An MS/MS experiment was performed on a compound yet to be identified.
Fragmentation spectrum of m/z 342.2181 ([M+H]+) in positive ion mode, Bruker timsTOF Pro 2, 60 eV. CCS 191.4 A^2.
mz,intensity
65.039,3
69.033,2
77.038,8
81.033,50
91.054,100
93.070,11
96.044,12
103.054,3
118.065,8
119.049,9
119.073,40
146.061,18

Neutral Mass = 341.2103
Precursor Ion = C20H28N3O2+
Diagnostic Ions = 91.054 = benzyl/tropylium; 77.038 = phenyl
Formula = C20H27N3O2
Rdbe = 9
Groups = tertiary amine, urea, benzene ring, piperidine, furan
Smiles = c1(CNC(=O)NCc2ccc(CN3CCC(C)CC3)cc2)ccco1
